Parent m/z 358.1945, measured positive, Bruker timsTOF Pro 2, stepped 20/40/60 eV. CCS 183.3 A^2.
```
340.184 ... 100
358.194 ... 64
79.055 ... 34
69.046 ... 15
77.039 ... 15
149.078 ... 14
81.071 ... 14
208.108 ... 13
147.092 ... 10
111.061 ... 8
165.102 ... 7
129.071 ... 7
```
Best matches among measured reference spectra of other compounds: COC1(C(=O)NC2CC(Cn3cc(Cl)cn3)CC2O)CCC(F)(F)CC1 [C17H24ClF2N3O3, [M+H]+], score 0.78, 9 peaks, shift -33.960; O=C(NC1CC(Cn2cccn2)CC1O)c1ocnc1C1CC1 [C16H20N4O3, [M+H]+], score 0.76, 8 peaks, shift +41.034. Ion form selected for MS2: [M+H]+. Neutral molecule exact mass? 357.1864. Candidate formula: C17H25F2N3O3. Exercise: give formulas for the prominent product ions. 340.184 C17H24F2N3O2+, 149.078 C7H11F2O+, 69.046 C3H5N2+. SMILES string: CC(F)(F)C1(C(=O)NC2CC(Cn3cccn3)CC2O)CCOCC1.
